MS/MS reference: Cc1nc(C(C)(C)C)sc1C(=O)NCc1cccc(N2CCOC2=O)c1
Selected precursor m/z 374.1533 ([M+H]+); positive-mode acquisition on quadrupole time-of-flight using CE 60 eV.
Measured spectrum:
MZ	norm. int.	ion
117.058	100	C8H7N+
176.071	60	C10H10NO2+
105.070	57
141.061	33	C7H11NS+
91.054	32	C7H7+
140.053	29	C7H10NS+
98.006	27	C4H4NS+
126.038	24
100.022	22	C4H6NS+
79.054	22	C6H7+
131.074	20	C9H9N+
132.082	17	C9H10N+
Ion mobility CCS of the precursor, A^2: 185.7
